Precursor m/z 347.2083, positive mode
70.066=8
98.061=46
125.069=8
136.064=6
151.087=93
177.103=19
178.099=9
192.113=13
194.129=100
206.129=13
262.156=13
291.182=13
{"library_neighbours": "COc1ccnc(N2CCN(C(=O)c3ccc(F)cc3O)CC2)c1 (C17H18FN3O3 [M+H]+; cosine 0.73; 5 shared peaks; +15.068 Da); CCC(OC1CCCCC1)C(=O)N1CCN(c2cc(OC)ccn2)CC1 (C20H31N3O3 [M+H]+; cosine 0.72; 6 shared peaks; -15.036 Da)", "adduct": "[M+H]+", "formula": "C18H26N4O3", "smiles": "CCC(=O)N1CCC(C(=O)N2CCN(c3ccc(OC)cn3)CC2)C1", "name": "1-{3-[4-(5-methoxypyridin-2-yl)piperazine-1-carbonyl]pyrrolidin-1-yl}propan-1-one", "instrument": "Bruker timsTOF Pro 2", "collision_energy": "40 eV", "ccs": "177.2"}
